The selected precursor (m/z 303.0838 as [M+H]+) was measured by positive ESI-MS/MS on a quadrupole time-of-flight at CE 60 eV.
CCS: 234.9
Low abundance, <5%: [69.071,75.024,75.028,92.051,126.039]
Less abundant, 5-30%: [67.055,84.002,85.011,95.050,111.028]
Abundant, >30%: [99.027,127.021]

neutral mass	302.0759
precursor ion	C12H19N2O3S2+
fragments	111.028 C6H7S+; 99.027 C5H7S+; 95.050 C6H7O+; 92.051 C6H6N+; 67.055 C5H7+
formula	C12H18N2O3S2
rdbe	5
name	2-(4,5-dimethylthiophene-2-sulfonamido)cyclopentane-1-carboxamide
smiles	N(C1CCCC1C(N)=O)S(=O)(=O)c1cc(C)c(C)s1
